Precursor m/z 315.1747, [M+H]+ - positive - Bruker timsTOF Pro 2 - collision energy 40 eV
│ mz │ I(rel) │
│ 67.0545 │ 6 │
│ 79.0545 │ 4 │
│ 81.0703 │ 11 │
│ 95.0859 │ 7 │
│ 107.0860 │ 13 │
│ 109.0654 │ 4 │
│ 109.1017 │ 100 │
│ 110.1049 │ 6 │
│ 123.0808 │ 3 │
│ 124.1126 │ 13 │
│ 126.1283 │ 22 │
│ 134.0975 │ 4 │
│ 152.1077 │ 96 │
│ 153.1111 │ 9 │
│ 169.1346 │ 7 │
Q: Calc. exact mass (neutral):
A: 314.1664
Q: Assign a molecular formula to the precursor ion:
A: C15H27N2O3S+
Q: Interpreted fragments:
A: 152.1077 C9H14NO+, 126.1283 C8H16N+, 124.1126 C8H14N+, 109.1017 C8H13+, 107.0860 C8H11+
Q: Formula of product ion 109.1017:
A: C8H13+
Q: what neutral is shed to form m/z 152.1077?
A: C6H13NO2S
Q: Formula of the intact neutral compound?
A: C15H26N2O3S
Q: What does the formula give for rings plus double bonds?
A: 4
Q: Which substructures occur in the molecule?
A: urea; pyrrolidine
Q: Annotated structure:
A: CS(=O)(=O)CC1(CNC(=O)N2CCC3(CCCC3)C2)CC1
